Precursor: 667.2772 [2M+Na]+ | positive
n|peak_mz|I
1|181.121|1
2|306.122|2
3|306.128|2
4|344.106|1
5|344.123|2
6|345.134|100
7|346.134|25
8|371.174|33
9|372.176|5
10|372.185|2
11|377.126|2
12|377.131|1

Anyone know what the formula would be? C18H18N4O2. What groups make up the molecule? amide, benzene ring, pyrazole. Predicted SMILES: c1cc(-n2ncc3ccccc32)ccc1NC(=O)CCCC(N)=O. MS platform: Bruker timsTOF Pro 2. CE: 40 eV. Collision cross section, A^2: 251.5.
